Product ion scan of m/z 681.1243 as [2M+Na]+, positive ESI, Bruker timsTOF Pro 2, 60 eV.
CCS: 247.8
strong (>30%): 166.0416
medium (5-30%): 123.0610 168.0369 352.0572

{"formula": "C13H16FN3O2S2", "fragments": "123.0610 C8H8F+", "rdbe": "7", "groups": "sulfone; benzene ring; aryl fluoride", "smiles": "S(=O)(=O)(Cc1nsc(N(C)C)n1)C(C)c1ccccc1F"}
